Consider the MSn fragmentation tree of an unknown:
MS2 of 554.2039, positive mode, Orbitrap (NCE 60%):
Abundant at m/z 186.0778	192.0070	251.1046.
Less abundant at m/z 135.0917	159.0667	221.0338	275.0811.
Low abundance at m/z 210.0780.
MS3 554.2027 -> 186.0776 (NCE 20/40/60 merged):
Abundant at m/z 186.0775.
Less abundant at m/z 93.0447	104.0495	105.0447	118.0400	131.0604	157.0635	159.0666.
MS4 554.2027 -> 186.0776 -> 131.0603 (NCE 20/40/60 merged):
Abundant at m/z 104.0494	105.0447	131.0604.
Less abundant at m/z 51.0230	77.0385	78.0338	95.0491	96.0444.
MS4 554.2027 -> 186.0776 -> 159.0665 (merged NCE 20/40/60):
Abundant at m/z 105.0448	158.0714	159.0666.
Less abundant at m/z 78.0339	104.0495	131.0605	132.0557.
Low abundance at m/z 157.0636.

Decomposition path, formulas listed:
C26H24F4N9O+ -(C17H16F4N4O)-> C9H8N5+ -(CHN3)-> C8H7N2+
C26H24F4N9O+ -(C17H16F4N4O)-> C9H8N5+ -(CHN)-> C8H7N4+
ADDUCT	[M+H]+
FORMULA	C26H23F4N9O
SMILES	N#CCC1(n2cc(-c3ncnc4[nH]ccc34)cn2)CN(C2CCN(C(=O)c3ccnc(C(F)(F)F)c3F)CC2)C1
NAME	Itacitinib
